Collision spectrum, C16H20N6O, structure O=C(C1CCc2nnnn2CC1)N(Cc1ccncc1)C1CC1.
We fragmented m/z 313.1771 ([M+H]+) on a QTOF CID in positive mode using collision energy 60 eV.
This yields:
93.0574 / 100 <C6H7N+>
92.0498 / 96 <C6H6N+>
106.0661 / 45 <C7H8N+>
119.0609 / 41 <C7H7N2+>
80.0500 / 39 <C5H6N+>
117.0577 / 36 <C8H7N+>
130.0652 / 21 <C9H8N+>
65.0386 / 13 <C5H5+>
107.0604 / 12 <C6H7N2+>
79.0417 / 10 <C5H5N+>
133.0411 / 9 <C7H5N2O+>
78.0342 / 8 <C5H4N+>
91.0545 / 7
120.0819 / 7 <C8H10N+>
104.0502 / 5 <C7H6N+>
96.0432 / 4 <C5H6NO+>
145.0756 / 4 <C9H9N2+>
133.0841 / 4
79.0537 / 4 <C6H7+>
131.0744 / 4 <C9H9N+>
CCS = 165.4
